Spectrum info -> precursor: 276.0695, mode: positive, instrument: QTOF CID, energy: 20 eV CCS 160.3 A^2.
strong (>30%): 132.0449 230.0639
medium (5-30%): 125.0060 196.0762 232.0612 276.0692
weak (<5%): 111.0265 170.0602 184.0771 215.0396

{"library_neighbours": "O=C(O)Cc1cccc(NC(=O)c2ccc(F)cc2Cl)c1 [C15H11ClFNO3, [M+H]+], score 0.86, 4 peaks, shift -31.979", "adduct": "[M+H]+", "candidate_formulas": "C9H16F3NOS2 (-1.2 ppm), C6H15ClFN5O2S (+1.2 ppm), C14H13NO3S (+2.2 ppm); 32 CHNOPSFCl formulas within 10 ppm", "formula": "C14H13NO3S", "fragments": "230.0639 C13H12NOS+, 132.0449 C8H6NO+, 125.0060 C6H5OS+", "rdbe": "9", "groups": "carboxylic acid; amide; benzene ring; thiophene", "smiles": "Cc1ccc(C(=O)Nc2cccc(CC(=O)O)c2)s1"}
